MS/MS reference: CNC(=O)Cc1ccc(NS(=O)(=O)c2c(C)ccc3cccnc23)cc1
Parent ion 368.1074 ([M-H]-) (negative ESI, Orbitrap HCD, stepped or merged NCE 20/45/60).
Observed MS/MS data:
w (<5%) | 91.0547 [C7H7-] / 158.0604 / 176.0167 [C9H6NOS-] / 206.0273 [C10H8NO2S-]
m (5-30%) | 142.0655 / 160.0219 [C9H6NS-] / 188.0168 [C10H6NOS-] / 304.1448 / 332.0626
s (>30%) | 162.0791 [C9H10N2O-] / 368.1067 [C19H18N3O3S-]
